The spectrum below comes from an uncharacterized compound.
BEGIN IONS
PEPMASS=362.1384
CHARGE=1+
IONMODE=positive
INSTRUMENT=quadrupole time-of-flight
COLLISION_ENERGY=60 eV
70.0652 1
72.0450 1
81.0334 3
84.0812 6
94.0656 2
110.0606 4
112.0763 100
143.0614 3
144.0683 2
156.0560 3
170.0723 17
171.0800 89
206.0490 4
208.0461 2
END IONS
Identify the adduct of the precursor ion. [M+H]+
What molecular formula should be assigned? C17H20ClN5O2
Structure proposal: Cc1cc(C)n(-c2ccc(Cl)c(C(=O)NC3CCN(C)C(=O)C3)n2)n1
